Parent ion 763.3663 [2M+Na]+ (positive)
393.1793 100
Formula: C21H26N2O4
Precursor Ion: C42H52N4NaO8+
Fragments: 393.1793 C21H26N2NaO4+
Instrument: Bruker timsTOF Pro 2
Collision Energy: 40 eV
Ccs: 271.2
